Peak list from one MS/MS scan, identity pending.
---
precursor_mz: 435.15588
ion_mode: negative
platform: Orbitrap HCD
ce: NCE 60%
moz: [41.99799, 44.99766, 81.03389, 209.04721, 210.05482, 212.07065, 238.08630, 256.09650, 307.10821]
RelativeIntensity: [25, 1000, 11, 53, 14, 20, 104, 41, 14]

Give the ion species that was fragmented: [M+HCOO]-. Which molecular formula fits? C23H22N2O4. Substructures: amide, lactam, benzene ring, furan. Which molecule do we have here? 10-ETHYL-N-[1-(2-FURYL)-2-PROPANYL]-11-OXO-10,11-DIHYDRODIBENZO[B,F][1,4]OXAZEPINE-8-CARBOXAMIDE. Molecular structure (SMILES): c1ccc2c(c1)C(=O)N(CC)c1cc(C(=O)NC(C)Cc3ccco3)ccc1O2.
